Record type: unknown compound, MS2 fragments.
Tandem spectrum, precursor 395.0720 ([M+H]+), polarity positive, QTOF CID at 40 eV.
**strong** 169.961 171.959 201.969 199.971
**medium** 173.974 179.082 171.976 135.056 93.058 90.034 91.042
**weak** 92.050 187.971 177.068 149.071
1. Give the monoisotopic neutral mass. 394.0641
2. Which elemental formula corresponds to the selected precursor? C16H20BrN4O3+
3. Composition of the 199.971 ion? C7H7BrNO+
4. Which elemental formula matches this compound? C16H19BrN4O3
5. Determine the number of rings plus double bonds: 9
6. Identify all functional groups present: amide; methoxy; pyridine; pyrazole; aryl bromide
7. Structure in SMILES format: COc1ncc(Br)cc1CNC(=O)c1n[nH]c2c1CC(C)OC2C
